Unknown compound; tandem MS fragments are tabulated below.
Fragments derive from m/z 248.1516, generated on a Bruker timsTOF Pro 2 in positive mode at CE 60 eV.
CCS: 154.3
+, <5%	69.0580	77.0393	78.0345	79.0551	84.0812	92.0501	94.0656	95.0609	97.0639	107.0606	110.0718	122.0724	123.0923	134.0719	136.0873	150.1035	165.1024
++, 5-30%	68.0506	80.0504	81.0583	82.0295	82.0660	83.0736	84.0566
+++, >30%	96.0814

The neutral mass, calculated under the [M+H]+ assumption, is 248.1516 - 1.0073 = 247.1443 Da.
For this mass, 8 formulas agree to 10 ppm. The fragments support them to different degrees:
C9H18FN5O2 -0.5 ppm, 97%
C10H22N3O2P -2.6 ppm, 93%
C12H17N5O +4.1 ppm, 100%
C9H21N5OS -9.5 ppm, 91%
Selected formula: C12H17N5O (error +4.1 ppm, RDBE 7).
How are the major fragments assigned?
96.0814 C6H10N+, loss of C6H8N4O
83.0736 C5H9N+, loss of C7H9N4O
82.0660 C5H8N+, loss of C7H10N4O
82.0295 C4H4NO+, loss of C8H14N4
68.0506 C4H6N+, loss of C8H12N4O
Parts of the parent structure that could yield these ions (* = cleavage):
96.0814 *CN1CCCCC1*
83.0736 *C1CCCCN1*
82.0660 *C1CCCCN1*
82.0295 *Cc1ccon1
Structure: C1(c2n[nH]c(C)n2)CCCCN1Cc1ccon1 (C12H17N5O).
